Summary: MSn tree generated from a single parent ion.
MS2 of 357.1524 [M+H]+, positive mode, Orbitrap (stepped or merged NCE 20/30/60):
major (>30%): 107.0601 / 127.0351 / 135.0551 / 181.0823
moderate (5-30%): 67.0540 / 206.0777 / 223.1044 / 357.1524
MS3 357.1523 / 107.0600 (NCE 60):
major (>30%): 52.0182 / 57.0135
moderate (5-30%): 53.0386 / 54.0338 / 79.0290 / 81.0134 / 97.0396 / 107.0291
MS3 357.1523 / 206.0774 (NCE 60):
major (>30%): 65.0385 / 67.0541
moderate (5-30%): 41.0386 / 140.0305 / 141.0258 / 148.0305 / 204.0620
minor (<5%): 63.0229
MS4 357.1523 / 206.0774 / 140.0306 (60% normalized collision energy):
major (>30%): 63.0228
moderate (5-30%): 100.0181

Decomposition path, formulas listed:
C19H19F2N4O+, minus C13H12F2N2O gives C6H7N2+
Suggest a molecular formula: C19H18F2N4O. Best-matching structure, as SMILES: c1(F)cc(F)ccc1C1(c2noc(CCc3cnccn3)n2)CCCC1.
